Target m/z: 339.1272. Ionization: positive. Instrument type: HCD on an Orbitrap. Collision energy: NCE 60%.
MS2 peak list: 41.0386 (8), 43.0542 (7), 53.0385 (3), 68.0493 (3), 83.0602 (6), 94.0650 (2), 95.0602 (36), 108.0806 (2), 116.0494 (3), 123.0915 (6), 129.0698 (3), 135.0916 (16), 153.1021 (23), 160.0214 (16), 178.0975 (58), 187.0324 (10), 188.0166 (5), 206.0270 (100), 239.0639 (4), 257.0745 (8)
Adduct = [M+H]+
Formula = C18H18N4OS
Groups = amide; benzene ring; pyrazole; thiazole
Name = 4-{3-[(4-methyl-1H-pyrazol-1-yl)methyl]azetidine-1-carbonyl}-2-phenyl-1,3-thiazole
Smiles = Cc1cnn(CC2CN(C(=O)c3csc(-c4ccccc4)n3)C2)c1
